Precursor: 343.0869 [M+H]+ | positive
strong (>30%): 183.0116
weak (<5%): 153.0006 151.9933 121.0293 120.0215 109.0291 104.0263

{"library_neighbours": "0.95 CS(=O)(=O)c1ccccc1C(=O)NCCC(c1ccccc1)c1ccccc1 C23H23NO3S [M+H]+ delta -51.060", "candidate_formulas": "C16H14N4O3S (+2.8 ppm), C21H14N2OS (-8.9 ppm), C11H19ClN2O8 (-9.9 ppm); 105 CHNOPSFCl formulas within 10 ppm", "formula": "C16H14N4O3S", "fragments": "183.0116 C8H7O3S+", "smiles": "CS(=O)(=O)c1ccccc1C(=O)Nc1cccc(-c2nnc[nH]2)c1", "instrument": "Bruker timsTOF Pro 2", "collision_energy": "40 eV", "ccs": "171.8"}
